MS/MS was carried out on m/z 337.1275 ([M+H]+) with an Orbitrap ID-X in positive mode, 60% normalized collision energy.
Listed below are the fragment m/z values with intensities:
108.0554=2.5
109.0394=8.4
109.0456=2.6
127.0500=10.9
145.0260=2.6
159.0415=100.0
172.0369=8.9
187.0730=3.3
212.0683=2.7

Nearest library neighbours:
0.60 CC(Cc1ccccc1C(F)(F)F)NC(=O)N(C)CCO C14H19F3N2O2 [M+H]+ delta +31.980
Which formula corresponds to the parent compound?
C16H15F3N4O
Fragment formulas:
187.0730 C10H10F3+; 109.0394 C5H5N2O+
Structure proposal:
CC(C)(c1cccc(C(F)(F)F)c1)c1noc(-c2cc(C)[nH]n2)n1
